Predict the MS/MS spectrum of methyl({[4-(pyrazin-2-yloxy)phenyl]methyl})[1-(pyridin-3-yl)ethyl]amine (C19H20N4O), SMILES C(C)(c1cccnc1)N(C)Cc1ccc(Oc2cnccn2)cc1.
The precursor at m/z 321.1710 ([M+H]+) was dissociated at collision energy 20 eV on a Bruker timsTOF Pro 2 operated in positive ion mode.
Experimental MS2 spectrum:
m/z 185.0713 I 100; m/z 108.0810 I 99; m/z 214.0979 I 84; m/z 321.1712 I 33; m/z 157.0762 I 11; m/z 106.0653 I 5
